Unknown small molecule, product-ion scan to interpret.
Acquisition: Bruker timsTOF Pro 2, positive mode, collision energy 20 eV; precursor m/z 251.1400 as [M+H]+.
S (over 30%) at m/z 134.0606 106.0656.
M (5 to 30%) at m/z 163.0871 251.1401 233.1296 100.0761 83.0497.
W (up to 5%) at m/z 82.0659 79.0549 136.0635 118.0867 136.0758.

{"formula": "C13H18N2O3", "smiles": "O=C(NCC1(O)CCOC1)c1[nH]ccc1C1CC1", "name": "3-cyclopropyl-N-[(3-hydroxyoxolan-3-yl)methyl]-1H-pyrrole-2-carboxamide"}
